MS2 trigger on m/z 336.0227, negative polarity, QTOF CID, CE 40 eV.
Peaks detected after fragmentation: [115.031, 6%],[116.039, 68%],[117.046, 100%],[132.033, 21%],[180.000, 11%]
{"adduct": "[M-H]-", "formula": "C14H12ClN3O3S", "smiles": "COc1ccc(NS(=O)(=O)c2c[nH]c3ncccc23)cc1Cl"}
